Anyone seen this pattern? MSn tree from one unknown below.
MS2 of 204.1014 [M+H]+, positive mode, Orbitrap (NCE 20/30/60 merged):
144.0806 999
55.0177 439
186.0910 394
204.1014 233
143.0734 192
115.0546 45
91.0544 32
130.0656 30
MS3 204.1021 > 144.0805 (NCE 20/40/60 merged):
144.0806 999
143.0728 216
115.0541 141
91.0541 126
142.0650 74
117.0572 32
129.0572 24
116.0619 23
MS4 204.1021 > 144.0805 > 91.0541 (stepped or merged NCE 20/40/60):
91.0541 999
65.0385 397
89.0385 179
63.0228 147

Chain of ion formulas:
C12H14NO2+ -(C2H4O2)-> C10H10N+ -(C3H3N)-> C7H7+
Give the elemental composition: C12H13NO2. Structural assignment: Cc1cccc2[nH]cc(CCC(=O)O)c12. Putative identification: 3-(4-methyl-1H-indol-3-yl)propanoic acid.
